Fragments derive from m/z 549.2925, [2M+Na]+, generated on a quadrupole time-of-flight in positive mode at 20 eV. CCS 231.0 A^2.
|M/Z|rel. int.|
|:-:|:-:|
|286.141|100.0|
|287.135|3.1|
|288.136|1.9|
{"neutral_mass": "263.1521", "formula": "C15H21NO3", "fragments": "286.141 C15H21NNaO3+", "rdbe": "6"}
